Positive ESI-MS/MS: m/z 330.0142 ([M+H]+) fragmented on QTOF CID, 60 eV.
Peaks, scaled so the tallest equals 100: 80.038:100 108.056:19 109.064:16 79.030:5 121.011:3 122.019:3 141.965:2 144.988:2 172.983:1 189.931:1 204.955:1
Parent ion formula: C12H13ClN3O2S2+. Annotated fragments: 121.011 C7H5S+; 108.056 C5H6N3+; 80.038 C4H4N2+; 79.030 C4H3N2+. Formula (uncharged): C12H12ClN3O2S2. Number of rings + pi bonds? 8. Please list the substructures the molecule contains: aniline nitrogen; sulfonamide; thioether; benzene ring; aryl chloride. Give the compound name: 3-chloro-N-methyl-4-(methylsulfanyl)-N-(pyrazin-2-yl)benzene-1-sulfonamide. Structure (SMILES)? O=S(=O)(c1ccc(SC)c(Cl)c1)N(C)c1cnccn1.
